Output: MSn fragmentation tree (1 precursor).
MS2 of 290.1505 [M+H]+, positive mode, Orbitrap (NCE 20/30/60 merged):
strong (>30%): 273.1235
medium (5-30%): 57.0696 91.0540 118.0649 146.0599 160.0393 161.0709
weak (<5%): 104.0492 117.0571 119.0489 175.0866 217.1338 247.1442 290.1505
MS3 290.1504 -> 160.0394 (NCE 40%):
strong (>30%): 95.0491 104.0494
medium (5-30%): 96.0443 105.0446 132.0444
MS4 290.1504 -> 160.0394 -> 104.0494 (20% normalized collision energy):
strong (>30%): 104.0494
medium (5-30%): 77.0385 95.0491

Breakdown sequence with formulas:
C15H20N3O3+ -(C6H14N2O)-> C9H6NO2+ -(C2O2)-> C7H6N+
{"formula": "C15H19N3O3", "smiles": "C1(=O)CN(CC(C)C)C(=O)N1c1cc(C(N)=O)ccc1C"}
